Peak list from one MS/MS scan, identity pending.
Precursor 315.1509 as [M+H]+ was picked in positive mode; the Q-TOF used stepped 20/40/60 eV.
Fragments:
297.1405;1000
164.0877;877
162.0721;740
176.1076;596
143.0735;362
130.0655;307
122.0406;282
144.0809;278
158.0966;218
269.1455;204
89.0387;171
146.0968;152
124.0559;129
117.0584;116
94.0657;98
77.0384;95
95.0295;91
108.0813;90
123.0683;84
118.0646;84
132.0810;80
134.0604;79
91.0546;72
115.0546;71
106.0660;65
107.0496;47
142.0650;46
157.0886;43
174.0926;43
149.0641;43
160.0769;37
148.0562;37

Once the [M+H]+ adduct is accounted for, M = 315.1509 - 1.0073 = 314.1436 Da.
Formula: C18H19FN2O2, +1.8 ppm, RDBE 10 (one of 38 candidates at 10 ppm).
What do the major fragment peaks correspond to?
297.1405 C18H18FN2O+, loss of water (H2O)
176.1076 C11H14NO+, loss of C7H6FNO
164.0877 C10H11FN+, loss of C8H9NO2
162.0721 C10H9FN+, loss of C8H11NO2
158.0966 C11H12N+, loss of C7H8FNO2
144.0809 C10H10N+, loss of C8H10FNO2
143.0735 C10H9N+, loss of C8H11FNO2
130.0655 C9H8N+, loss of C9H12FNO2
122.0406 C7H5FN+, loss of C11H15NO2
Each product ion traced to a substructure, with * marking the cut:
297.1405 *Cc1cccc(NC2CCCN(c3ccccc3F)C2=O)c1
176.1076 *CCCC(*)Nc1cccc(CO)c1
122.0406 *CN(*)c1ccccc1F
Answer: C18H19FN2O2, O=C1C(Nc2cccc(CO)c2)CCCN1c1ccccc1F
